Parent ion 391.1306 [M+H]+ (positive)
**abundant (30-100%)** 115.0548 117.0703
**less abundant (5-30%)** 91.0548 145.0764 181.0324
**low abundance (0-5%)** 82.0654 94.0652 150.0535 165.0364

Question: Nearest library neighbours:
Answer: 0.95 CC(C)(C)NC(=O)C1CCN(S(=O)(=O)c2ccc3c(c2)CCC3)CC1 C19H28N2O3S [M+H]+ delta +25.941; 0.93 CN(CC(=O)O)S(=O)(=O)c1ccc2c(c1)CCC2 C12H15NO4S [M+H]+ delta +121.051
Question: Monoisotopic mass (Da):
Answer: 390.1225
Question: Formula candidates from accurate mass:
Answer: C9H24Cl2N10OS (+0.2 ppm), C17H21F3N2O3S (+2.1 ppm), C22H18N2O5 (+4.5 ppm); 150 CHNOPSFCl formulas within 10 ppm
Question: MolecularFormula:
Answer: C17H21F3N2O3S
Question: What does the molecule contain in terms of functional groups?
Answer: amide; sulfonamide; benzene ring; piperidine; trifluoromethyl
Question: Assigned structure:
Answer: O=C(NCC(F)(F)F)C1CCN(S(=O)(=O)c2ccc3c(c2)CCC3)CC1
Question: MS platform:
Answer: Bruker timsTOF Pro 2
Question: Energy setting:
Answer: 60 eV
Question: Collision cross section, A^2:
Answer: 182.7
